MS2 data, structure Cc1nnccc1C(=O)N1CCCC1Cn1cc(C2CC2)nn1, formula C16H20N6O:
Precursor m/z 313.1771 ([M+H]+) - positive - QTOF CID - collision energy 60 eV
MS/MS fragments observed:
{"mz": [65.0397, 77.0393, 93.0451, 94.0525, 108.0685, 121.0399, 134.0716, 204.1138], "int": [68, 49, 67, 64, 100, 83, 37, 40]}
